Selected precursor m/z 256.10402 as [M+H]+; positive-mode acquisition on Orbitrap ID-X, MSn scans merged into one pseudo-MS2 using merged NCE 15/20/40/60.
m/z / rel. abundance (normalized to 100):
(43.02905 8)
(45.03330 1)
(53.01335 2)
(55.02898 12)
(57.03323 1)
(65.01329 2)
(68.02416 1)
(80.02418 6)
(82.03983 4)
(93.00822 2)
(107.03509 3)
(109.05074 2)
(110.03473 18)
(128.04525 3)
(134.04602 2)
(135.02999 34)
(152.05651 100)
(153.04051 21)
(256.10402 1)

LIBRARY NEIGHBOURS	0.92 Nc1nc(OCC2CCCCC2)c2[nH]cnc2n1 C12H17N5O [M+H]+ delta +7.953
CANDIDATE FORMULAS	C9H13N5O4 (0.0 ppm), C7H15F2N5OS (+0.8 ppm), C9H21NO3S2 (+1.8 ppm), C9H19ClFN3S (-1.9 ppm), C11H20Cl2FN (+4.2 ppm)
FORMULA	C9H13N5O4
DIAGNOSTIC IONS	152.05651 = protonated guanine
RDBE	6
CLASS	Purines and purine derivatives
NP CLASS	Alkaloids / Pseudoalkaloids
NAME	Ganciclovir
SMILES	Nc1nc(=O)c2ncn(COC(CO)CO)c2[nH]1
REPORTED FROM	Homo sapiens, Acremonium persicinum
